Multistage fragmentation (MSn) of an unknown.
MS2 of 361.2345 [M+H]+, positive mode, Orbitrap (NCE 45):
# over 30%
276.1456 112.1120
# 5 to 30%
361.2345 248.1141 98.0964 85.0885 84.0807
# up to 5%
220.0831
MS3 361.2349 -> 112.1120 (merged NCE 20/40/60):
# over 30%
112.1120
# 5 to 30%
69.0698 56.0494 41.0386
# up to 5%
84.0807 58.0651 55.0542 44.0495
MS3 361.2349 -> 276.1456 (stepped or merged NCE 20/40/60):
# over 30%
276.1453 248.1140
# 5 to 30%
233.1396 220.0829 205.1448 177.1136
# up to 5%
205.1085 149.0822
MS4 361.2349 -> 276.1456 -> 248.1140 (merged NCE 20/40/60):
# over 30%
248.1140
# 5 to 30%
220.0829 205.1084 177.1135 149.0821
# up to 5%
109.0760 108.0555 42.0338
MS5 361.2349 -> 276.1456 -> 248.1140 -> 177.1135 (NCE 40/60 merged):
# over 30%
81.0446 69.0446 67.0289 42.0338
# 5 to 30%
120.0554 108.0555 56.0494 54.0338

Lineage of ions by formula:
C18H29N6O2+ -(C11H15N5O2)-> C7H14N+
C18H29N6O2+ -(C5H11N)-> C13H18N5O2+ -(C2H4)-> C11H14N5O2+
What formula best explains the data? C18H28N6O2
Annotation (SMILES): c12c(=O)[nH]c(=O)n(C)c1nc(N1CCCCC1)n2CCN1CCCCC1
